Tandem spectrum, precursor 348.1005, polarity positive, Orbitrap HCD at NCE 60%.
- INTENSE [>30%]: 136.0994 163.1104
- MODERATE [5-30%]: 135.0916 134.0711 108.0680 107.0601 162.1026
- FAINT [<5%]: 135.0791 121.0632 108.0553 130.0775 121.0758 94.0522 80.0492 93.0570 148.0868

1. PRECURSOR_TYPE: [M+H]+
2. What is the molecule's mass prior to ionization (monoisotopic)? 347.0940
3. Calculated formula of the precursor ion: C16H18N3O4S+
4. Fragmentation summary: 163.1104 C9H13N3+, 136.0994 C8H12N2+, 135.0916 C8H11N2+, 134.0711 C7H8N3+, 108.0680 C6H8N2+
5. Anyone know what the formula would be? C16H17N3O4S
6. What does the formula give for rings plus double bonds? 10
7. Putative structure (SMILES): O=S(=O)(Nc1ccc(N2CCCC2)nc1)c1cccc2c1OCO2
